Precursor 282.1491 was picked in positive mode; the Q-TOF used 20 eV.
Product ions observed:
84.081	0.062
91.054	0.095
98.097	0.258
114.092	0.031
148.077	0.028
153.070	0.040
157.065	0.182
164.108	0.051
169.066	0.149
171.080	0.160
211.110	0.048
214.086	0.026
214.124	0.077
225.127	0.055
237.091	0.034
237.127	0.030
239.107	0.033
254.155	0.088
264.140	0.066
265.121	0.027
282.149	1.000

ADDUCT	[M+H-NH3]+
NEUTRAL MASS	298.1681
PRECURSOR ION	C18H20NO2+
FRAGMENTS	254.155 C17H20NO+, 171.080 C12H11O+, 169.066 C12H9O+, 98.097 C6H12N+, 91.054 C7H7+
NEUTRAL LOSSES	CO (carbon monoxide) to 254.155
DIAGNOSTIC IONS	91.054 = benzyl/tropylium; 84.081 = tetrahydropyridinium (piperidine type)
FORMULA	C18H22N2O2
RDBE	9
GROUPS	amide; primary amine; benzene ring; piperidine; furan
SMILES	C1(C)CCN(C(=O)C(N)c2ccccc2)C(c2ccco2)C1
